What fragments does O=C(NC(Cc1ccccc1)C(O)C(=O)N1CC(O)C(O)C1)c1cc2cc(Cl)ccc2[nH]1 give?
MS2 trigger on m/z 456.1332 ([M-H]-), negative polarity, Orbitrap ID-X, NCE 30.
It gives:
strong (>30%): 193.0170 [C9H6ClN2O-] 325.0738 [C18H14ClN2O2-]
medium (5-30%): 234.0197 456.1319 [C23H23ClN3O5-]
weak (<5%): 150.0116 [C8H5ClN-] 295.0634 [C17H12ClN2O-] 353.0684 [C19H14ClN2O3-]
